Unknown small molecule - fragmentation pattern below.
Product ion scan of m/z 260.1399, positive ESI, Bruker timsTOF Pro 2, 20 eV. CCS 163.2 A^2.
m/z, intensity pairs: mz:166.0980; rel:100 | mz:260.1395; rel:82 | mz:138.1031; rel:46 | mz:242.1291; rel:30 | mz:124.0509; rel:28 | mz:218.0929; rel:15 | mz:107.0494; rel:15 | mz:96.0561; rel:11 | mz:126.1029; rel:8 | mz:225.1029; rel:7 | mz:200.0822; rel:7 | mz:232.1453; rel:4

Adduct [M+H]+ -> M = 260.1399 - 1.0073 = 259.1326 Da
12 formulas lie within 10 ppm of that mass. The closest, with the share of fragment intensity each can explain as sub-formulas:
C14H17N3O2 +2.1 ppm, 97%
C11H18FN3O3 -2.3 ppm, 89%
C9H18ClN7 +5.4 ppm, 85%
C7H14FN9O +8.1 ppm, 97%
Parsimony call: C14H17N3O2 (+2.1 ppm, RDBE 8) beats C7H14FN9O, which covers the fragments equally but needs more heteroatom kinds.
Can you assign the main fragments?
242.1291 C14H16N3O+, loss of water (H2O)
218.0929 C11H12N3O2+, loss of propene (C3H6)
200.0822 C11H10N3O+, loss of C3H8O
166.0980 C8H12N3O+, loss of C6H6O
138.1031 C7H12N3+, loss of C7H6O2
126.1029 C6H12N3+, loss of C8H6O2
124.0509 C5H6N3O+, loss of C9H12O
107.0494 C7H7O+, loss of C7H11N3O
96.0561 C4H6N3+, loss of C10H12O2
Annotation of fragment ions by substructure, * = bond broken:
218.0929 *c1c[nH]nc1NC(=O)COc1ccccc1
166.0980 *CC(=O)Nc1n[nH]cc1C(C)C
126.1029 *Nc1n[nH]cc1C(C)C
124.0509 *CC(=O)Nc1n[nH]cc1*
We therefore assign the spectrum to CC(C)c1c[nH]nc1NC(=O)COc1ccccc1, a compound of formula C14H17N3O2.
